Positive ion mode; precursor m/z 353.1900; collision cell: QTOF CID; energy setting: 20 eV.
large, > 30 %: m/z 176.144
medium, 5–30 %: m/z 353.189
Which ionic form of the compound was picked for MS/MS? [M+H]+. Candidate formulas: C18H28N2O3S (+1.9 ppm), C10H24N8O6 (+2.4 ppm), C11H22F6N6 (+4.9 ppm), C18H28F4S (-5.9 ppm); 46 CHNOPSFCl formulas within 10 ppm. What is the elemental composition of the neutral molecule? C18H28N2O3S. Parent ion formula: C18H29N2O3S+. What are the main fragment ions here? 176.144 C12H18N+. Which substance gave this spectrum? 2-{[4-(butan-2-yl)phenyl]amino}-N-(1,1-dioxo-1lambda6-thiolan-3-yl)-N-methylpropanamide. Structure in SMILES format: CCC(C)c1ccc(NC(C)C(=O)N(C)C2CCS(=O)(=O)C2)cc1.
